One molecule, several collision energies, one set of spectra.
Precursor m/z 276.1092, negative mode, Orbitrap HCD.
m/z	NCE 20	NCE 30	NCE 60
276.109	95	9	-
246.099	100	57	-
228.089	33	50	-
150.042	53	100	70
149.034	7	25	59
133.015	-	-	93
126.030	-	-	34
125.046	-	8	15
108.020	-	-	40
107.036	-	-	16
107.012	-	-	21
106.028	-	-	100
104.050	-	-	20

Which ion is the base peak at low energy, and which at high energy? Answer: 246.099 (C11H12N5O2-) and 106.028 (C4H2N4-), respectively.
1. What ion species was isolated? [M-H]-
2. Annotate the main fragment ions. 246.099 C11H12N5O2-; 228.089 C11H10N5O-; 150.042 C5H4N5O-; 149.034 C5H3N5O-; 133.015 C5HN4O-; 107.036 C4H3N4-; 106.028 C4H2N4-
3. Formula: C12H15N5O3
4. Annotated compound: Entecavir
5. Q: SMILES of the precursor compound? C=C1C(CO)C(O)CC1n1cnc2c(=O)nc(N)[nH]c21
